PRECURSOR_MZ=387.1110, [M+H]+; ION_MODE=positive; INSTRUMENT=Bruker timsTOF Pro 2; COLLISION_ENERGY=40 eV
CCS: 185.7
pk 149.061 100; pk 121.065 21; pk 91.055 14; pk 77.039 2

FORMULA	C16H17F3N4O2S
RDBE	9
SMILES	COc1cc(C(=O)N2CCN(c3nnc(C(F)(F)F)s3)CC2)ccc1C
